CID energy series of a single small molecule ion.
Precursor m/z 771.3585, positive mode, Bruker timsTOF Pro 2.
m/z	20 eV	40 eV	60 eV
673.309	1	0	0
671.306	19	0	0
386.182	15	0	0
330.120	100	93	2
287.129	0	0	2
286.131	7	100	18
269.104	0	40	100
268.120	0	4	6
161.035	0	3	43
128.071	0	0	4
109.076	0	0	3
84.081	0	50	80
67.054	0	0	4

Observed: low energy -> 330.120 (C15H16N5O4+) base peak; high energy -> 269.104 (C14H13N4O2+) base peak.
- Precursor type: [2M+H]+
- Key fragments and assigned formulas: 386.182 C19H24N5O4+; 330.120 C15H16N5O4+; 286.131 C14H16N5O2+; 269.104 C14H13N4O2+; 161.035 C8H5N2O2+; 84.081 C5H10N+
- Which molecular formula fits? C19H23N5O4
- Best-matching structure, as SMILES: CC(C)(C)OC(=O)NC1(c2noc(-c3cccc4[nH]c(=O)[nH]c34)n2)CCCC1
